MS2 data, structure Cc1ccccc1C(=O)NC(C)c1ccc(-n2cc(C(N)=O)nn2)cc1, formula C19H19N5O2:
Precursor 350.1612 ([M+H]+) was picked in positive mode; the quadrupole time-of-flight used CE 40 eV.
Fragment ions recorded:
x=115.0569 y=47
x=120.0808 y=100
x=146.0595 y=52
x=170.0599 y=79
x=171.0646 y=67
x=174.0326 y=35
x=197.0744 y=62
x=198.0313 y=82
CCS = 213.2
